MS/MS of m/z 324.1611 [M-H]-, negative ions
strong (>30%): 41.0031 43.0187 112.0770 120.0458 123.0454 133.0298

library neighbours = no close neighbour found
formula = C20H23NO3
groups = amide, phenol, alcohol, benzene ring, pyrrolidine
smiles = O=C(Cc1ccc(O)cc1)N1CCCC1CC(O)c1ccccc1
instrument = Orbitrap ID-X
collision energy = NCE 60
